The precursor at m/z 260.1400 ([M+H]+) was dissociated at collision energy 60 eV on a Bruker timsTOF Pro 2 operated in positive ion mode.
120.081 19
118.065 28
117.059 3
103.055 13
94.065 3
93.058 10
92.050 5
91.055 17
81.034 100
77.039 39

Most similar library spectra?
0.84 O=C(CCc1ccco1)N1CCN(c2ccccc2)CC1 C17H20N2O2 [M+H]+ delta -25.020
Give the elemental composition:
C14H17N3O2
Which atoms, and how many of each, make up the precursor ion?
C14H18N3O2+
SMILES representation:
O=C(NCCNc1ccccc1)NCc1ccco1
